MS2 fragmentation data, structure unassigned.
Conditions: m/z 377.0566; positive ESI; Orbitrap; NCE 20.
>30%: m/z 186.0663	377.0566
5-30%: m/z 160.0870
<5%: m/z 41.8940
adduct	[M+H]+
precursor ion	C17H15Cl2N4O2+
formula	C17H14Cl2N4O2
smiles	COc1c(Cl)cc(NC(=O)c2cnn(-c3ccccn3)c2C)cc1Cl
